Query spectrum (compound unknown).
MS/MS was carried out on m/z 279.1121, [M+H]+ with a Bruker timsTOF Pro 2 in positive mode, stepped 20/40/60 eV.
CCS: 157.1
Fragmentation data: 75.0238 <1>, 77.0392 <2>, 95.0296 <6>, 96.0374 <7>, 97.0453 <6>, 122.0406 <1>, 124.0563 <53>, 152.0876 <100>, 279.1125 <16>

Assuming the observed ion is [M+H]+, M is 279.1121 - 1.0073 = 278.1048 Da.
With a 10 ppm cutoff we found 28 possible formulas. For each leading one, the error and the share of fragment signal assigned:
C7H12F2N8O2 -1.1 ppm, 100%
C12H14F4N2O +2.1 ppm, 100%
C15H13F3N2 +6.3 ppm, 100%
Fragment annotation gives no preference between C12H14F4N2O and C15H13F3N2; C12H14F4N2O is the formula (+2.1 ppm, RDBE 5).
Going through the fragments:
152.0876 C9H11FN+, loss of C3H4F3NO
124.0563 C7H7FN+, loss of C5H8F3NO
97.0453 C6H6F+, loss of C6H9F3N2O
96.0374 C6H5F+, loss of C6H10F3N2O
95.0296 C6H4F+, loss of C6H11F3N2O
Verdict: 2-[ethyl(3-fluorophenyl)amino]-N-(2,2,2-trifluoroethyl)acetamide, formula C12H14F4N2O, SMILES CCN(CC(=O)NCC(F)(F)F)c1cccc(F)c1.
